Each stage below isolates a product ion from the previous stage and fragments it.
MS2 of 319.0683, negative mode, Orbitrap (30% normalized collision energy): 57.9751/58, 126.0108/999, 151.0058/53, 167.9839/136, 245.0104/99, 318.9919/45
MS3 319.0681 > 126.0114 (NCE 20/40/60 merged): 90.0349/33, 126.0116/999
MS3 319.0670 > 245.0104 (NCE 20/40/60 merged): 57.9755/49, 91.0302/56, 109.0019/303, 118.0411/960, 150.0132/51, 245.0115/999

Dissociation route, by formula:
C16H16ClN2OS- -(C10H11NOS)-> C6H5ClN-
Question: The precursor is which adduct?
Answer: [M-H]-
Question: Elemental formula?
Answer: C16H17ClN2OS
Question: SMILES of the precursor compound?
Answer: COc1ccc(CCNC(=S)Nc2cccc(Cl)c2)cc1
